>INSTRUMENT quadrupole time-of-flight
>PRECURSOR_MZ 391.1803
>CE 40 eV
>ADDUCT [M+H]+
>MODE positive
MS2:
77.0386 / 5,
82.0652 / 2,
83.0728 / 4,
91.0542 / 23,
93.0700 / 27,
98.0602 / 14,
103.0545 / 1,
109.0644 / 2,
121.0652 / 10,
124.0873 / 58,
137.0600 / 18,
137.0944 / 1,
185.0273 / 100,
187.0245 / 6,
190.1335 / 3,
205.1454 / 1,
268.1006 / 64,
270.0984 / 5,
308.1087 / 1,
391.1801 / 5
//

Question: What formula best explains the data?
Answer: C19H26N4O3S
Question: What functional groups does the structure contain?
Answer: methoxy; sulfonamide; benzene ring; piperidine
Question: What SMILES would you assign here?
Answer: COc1ccc(C)cc1S(=O)(=O)N1CCCCC1c1nnc2n1CCCC2
Question: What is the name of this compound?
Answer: 1-(2-methoxy-5-methylbenzenesulfonyl)-2-{5H,6H,7H,8H-[1,2,4]triazolo[4,3-a]pyridin-3-yl}piperidine
